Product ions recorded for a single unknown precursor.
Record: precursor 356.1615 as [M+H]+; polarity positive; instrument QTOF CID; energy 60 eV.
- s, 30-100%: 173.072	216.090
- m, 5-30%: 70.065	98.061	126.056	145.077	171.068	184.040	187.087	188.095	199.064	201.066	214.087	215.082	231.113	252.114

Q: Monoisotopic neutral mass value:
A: 355.1532
Q: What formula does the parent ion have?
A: C19H22N3O4+
Q: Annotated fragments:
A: 231.113 C13H15N2O2+, 216.090 C12H12N2O2+, 215.082 C12H11N2O2+, 199.064 C12H9NO2+, 188.095 C11H12N2O+, 187.087 C11H11N2O+, 173.072 C10H9N2O+, 98.061 C5H8NO+
Q: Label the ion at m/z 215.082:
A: C12H11N2O2+
Q: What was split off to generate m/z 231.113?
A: C6H7NO2
Q: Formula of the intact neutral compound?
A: C19H21N3O4
Q: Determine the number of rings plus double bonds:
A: 11
Q: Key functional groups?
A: amide; lactam; methoxy; benzene ring; pyridine
Q: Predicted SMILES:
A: COc1cc(OC)cc(-c2cccc(NC(=O)C3CCNC(=O)C3)n2)c1
